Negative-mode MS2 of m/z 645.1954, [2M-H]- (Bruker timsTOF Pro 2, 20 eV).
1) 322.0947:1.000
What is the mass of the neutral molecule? 323.1018. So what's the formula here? C16H13N5O3.
